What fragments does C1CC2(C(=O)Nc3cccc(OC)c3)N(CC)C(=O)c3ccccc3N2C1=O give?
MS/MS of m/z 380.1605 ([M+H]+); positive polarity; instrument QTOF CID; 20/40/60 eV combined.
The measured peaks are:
380.1613 (14, C21H22N3O4+), 335.1030 (97, C19H15N2O4+), 317.0933 (21, C19H13N2O3+), 307.1086 (14, C18H15N2O3+), 229.0979 (100, C13H13N2O2+), 201.0687 (53), 188.0714 (30, C11H10NO2+), 186.0557 (13, C11H8NO2+), 173.0719 (46, C10H9N2O+), 160.0766 (15, C10H10NO+), 120.0454 (12, C7H6NO+)
Ion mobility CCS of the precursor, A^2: 190.8
